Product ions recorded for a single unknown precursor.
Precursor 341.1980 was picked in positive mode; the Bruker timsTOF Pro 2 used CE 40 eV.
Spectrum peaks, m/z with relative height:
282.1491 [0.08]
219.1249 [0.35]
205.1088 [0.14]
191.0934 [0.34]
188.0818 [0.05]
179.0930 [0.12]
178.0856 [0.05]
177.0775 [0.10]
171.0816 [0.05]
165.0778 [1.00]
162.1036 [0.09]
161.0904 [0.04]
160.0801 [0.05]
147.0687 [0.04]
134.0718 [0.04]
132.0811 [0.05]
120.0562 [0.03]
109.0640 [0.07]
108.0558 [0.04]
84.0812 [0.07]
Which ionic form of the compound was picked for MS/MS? [M+H]+. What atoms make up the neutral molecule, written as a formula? C19H24N4O2. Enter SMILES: c1(C)ccc(C)c(OC2CCN(c3ccc(C(=O)NC)nn3)CC2)c1. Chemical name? 6-[4-(2,5-dimethylphenoxy)piperidin-1-yl]-N-methylpyridazine-3-carboxamide.
